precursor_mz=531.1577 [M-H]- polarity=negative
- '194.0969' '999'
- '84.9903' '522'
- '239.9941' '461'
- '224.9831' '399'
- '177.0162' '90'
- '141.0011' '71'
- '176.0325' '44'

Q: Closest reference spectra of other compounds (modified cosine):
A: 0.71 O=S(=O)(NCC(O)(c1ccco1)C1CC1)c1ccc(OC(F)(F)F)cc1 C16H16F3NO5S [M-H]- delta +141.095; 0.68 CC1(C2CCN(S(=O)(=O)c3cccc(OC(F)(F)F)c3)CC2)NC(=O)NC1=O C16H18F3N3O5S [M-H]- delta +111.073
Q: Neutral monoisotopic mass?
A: 532.1644
Q: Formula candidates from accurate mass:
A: C29H31ClF2O3S (-0.1 ppm), C27H27F3N2O4S (+1.2 ppm), C17H28F3N6O8P (-1.6 ppm), C15H27F6N6O6P (+3.0 ppm); 284 CHNOPSFCl formulas within 5 ppm
Q: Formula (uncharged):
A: C27H27F3N2O4S
Q: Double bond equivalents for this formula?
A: 14
Q: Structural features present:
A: alcohol, aniline nitrogen, sulfonamide, benzene ring, trifluoromethyl
Q: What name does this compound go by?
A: SMAP-2
Q: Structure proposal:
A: O=S(=O)(NC1CCCC(N2c3ccccc3CCc3ccccc32)C1O)c1ccc(OC(F)(F)F)cc1
Q: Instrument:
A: Orbitrap ID-X
Q: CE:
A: NCE 60
